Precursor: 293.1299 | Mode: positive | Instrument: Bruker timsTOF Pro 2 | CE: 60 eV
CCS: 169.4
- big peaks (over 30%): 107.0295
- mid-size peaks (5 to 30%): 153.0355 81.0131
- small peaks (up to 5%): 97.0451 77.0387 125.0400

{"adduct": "[M+H]+", "neutral_mass": "292.1223", "candidate_formulas": "C15H17FN2O3 (+1.0 ppm), C8H17FN8OS (-1.3 ppm), C15H20ClF3 (+7.1 ppm), C23H16 (-8.8 ppm); 30 CHNOPSFCl formulas within 10 ppm", "formula": "C15H17FN2O3", "precursor_ion": "C15H18FN2O3+", "fragments": "153.0355 C8H6FO2+; 107.0295 C7H4F+; 97.0451 C6H6F+; 77.0387 C6H5+", "smiles": "O=C1NCC2C1CCCN2C(=O)c1ccc(CO)c(F)c1"}
